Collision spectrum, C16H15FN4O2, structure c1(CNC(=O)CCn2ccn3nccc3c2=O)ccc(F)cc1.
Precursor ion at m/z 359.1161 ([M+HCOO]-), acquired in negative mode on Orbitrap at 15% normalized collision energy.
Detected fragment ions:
<pre>
• 44.9976:40
• 134.0355:28
• 313.1107:100
</pre>
